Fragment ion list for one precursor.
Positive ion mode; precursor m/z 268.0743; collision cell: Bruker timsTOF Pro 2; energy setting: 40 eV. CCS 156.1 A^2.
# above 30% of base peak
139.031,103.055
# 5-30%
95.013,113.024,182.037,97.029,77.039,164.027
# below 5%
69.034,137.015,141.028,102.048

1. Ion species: [M+H]+
2. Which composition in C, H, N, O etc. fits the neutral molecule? C13H14ClNO3
3. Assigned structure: O=C(O)C1(C(=O)NCCc2ccccc2Cl)CC1
